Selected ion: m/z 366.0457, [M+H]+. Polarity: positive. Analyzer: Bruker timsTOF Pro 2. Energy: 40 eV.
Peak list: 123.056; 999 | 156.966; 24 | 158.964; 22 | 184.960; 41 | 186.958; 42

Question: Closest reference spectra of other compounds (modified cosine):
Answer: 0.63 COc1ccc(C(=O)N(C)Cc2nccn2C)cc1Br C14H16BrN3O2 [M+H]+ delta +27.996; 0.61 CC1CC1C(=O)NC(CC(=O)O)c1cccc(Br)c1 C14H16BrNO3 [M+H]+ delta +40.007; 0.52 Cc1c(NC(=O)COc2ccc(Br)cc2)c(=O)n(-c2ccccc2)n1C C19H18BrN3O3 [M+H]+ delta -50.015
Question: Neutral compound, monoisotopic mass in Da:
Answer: 365.0375
Question: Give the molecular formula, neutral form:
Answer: C15H16BrN3O3
Question: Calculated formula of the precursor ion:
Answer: C15H17BrN3O3+
Question: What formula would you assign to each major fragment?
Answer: 123.056 C6H7N2O+
Question: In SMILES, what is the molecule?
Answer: Cc1cc(C(=O)NC(CC(=O)O)c2cccc(Br)c2)nn1C
